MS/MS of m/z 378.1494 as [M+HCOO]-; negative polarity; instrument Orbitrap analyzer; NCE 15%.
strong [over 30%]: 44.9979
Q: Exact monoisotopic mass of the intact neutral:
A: 333.1511
Q: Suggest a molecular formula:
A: C17H23N3O2S
Q: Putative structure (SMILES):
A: N1(S(=O)(=O)C2CC2)CC(n2c(C(C)(C)C)nc3ccccc32)C1
